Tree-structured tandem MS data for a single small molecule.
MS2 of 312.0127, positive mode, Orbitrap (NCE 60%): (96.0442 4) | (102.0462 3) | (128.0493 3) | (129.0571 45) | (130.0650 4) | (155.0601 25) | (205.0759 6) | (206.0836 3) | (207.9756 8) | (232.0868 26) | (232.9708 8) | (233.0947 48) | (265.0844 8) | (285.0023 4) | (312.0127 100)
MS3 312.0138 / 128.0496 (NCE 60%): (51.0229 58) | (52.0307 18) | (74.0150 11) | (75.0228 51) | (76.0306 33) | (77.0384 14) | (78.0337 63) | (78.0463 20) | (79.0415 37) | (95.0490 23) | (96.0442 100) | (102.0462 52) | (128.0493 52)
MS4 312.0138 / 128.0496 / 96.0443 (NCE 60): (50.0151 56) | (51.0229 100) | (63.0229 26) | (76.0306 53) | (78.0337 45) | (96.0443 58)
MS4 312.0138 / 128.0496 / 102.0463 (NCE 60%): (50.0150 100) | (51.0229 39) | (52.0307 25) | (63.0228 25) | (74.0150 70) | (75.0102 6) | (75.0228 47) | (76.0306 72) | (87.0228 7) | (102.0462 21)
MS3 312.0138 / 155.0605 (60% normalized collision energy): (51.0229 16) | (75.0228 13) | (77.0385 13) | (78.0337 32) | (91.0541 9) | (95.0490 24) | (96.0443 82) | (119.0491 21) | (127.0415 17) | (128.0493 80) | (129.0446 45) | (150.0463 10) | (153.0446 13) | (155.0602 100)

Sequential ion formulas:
C15H11BrN3+, minus C5H4BrN gives C10H7N2+
Adduct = [M+H]+
Formula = C15H10BrN3
Smiles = Brc1cc(-c2ccccn2)nc(-c2ccccn2)c1
Name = 4'-Bromo-2,2':6',2''-terpyridine
